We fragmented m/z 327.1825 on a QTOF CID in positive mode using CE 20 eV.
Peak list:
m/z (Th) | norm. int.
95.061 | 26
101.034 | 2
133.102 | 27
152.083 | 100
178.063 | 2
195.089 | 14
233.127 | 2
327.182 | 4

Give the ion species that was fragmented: [M+H]+. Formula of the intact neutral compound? C18H22N4O2. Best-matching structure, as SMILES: Cc1cc(C)cc(C(C)NC(=O)NCC(=O)Nc2cccnc2)c1.
